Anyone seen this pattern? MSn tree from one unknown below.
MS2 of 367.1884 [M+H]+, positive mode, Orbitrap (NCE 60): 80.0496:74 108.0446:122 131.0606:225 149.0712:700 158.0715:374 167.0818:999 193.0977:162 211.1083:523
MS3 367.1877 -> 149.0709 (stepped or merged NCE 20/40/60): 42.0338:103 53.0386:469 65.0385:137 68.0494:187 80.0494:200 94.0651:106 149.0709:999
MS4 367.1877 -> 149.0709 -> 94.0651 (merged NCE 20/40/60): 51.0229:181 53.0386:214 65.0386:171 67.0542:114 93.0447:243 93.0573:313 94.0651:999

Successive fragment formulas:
C19H23N6O2+ -(C11H14N4O)-> C8H9N2O+ -(C2HNO)-> C6H8N+
FORMULA	C19H22N6O2
SMILES	CC1Cc2c(C(=O)NCc3cccnc3-n3ccnc3)nn(C)c2C(C)O1
